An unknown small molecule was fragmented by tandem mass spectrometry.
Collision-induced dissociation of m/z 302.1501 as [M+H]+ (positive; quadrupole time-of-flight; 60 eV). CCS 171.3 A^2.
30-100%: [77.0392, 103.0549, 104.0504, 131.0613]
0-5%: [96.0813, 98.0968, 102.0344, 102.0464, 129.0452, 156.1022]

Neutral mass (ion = [M+H]+): 302.1501 - 1.0073 = 301.1428 Da.
Mass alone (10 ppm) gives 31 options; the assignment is C16H19N3O3, error +0.6 ppm, RDBE 9.
So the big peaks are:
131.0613 C8H7N2+, loss of C8H13NO3
104.0504 C7H6N+, loss of C9H14N2O3
77.0392 C6H5+, loss of C10H15N3O3; phenyl
Verdict: CC1CN(C(=O)Cn2ncc3ccccc32)CCC1C(=O)O (formula C16H19N3O3).
